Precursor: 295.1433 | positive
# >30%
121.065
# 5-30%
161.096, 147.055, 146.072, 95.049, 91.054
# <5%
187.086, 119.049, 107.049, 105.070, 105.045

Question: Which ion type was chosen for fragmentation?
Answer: [M+H-H2O]+
Question: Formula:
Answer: C18H20N2O3
Question: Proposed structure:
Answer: c12ccccc1nc(NCC(C)(O)Cc1ccc(OC)cc1)o2
Question: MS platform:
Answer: Orbitrap ID-X
Question: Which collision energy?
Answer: 60% (normalized)
